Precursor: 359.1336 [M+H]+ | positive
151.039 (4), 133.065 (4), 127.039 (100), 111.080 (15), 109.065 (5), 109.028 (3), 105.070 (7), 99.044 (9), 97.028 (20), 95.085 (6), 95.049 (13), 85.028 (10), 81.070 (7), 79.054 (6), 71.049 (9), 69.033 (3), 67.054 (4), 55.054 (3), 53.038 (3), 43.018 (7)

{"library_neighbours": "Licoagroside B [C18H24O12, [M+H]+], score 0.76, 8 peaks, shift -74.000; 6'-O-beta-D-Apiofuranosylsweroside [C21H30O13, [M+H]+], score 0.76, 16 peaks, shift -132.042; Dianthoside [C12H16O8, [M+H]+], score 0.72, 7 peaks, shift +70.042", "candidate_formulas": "C16H22O9 (-0.2 ppm), C15H17F3N4O3 (+2.9 ppm), C13H14F4N8 (-4.0 ppm); 47 CHNOPSFCl formulas within 5 ppm", "formula": "C16H22O9", "precursor_ion": "C16H23O9+", "fragments": "127.039 C6H7O3+; 111.080 C7H11O+; 97.028 C5H5O2+; 95.049 C6H7O+; 85.028 C4H5O2+", "np_class": "Terpenoids; Monoterpenoids", "name": "Sweroside", "smiles": "C1(CO)OC(OC2OC=C3C(=O)OCCC3C2C=C)C(O)C(O)C1O", "reported_from": "Swertia japonica, Lonicera japonica, Gentiana lutea, Swertia punicea and 72 more", "instrument": "Orbitrap ID-X", "collision_energy": "60% (normalized)"}
